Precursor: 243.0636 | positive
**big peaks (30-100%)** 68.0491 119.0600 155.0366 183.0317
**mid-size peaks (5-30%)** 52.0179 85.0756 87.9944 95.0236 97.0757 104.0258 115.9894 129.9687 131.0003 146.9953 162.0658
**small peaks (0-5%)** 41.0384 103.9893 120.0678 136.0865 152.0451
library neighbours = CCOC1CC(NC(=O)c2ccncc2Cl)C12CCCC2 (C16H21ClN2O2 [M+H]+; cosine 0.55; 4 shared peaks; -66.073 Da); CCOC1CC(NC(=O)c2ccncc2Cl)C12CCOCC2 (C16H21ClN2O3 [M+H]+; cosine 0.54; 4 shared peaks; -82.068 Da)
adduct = [M+H]+
candidate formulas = C7H7FN6O3 (-0.2 ppm), C8H19O2PS2 (-0.4 ppm), C9H19ClOS2 (-1.1 ppm), C9H11ClN4O2 (-3.0 ppm), C6H14N2O6S (-3.9 ppm); 14 CHNOPSFCl formulas within 5 ppm
formula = C9H11ClN4O2
precursor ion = C9H12ClN4O2+
fragments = 183.0317 C8H8ClN2O+, 162.0658 C8H8N3O+, 146.9953 C4H4ClN2O2+, 131.0003 C4H4ClN2O+, 129.9687 C4HClNO2+, 97.0757 C5H9N2+, 68.0491 C4H6N+, 52.0179 C3H2N+
smiles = N=C1CCCN1Cc1nc(O)nc(O)c1Cl
name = Tipiracil
instrument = Orbitrap ID-X
collision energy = 60% (normalized)
